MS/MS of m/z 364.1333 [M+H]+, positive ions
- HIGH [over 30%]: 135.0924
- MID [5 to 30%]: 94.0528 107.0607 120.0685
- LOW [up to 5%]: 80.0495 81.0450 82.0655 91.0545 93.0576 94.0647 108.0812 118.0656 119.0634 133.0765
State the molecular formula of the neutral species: C17H21N3O4S. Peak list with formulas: 135.0924 C8H11N2+, 120.0685 C7H8N2+, 107.0607 C6H7N2+. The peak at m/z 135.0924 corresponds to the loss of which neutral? C9H11NO4S. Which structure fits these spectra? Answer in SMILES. CN(Cc1cn2c(n1)CCCC2)S(=O)(=O)c1ccc2c(c1)OCCO2. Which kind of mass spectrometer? Bruker timsTOF Pro 2. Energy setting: 60 eV. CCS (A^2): 188.1.
